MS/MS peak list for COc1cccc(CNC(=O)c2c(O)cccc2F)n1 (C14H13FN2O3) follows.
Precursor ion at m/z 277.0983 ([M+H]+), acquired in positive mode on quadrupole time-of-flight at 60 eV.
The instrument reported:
77.0392 (22) / 79.0424 (21) / 83.0301 (73) / 94.0658 (16) / 107.0373 (23) / 111.0247 (16) / 122.0606 (35) / 139.0195 (100)
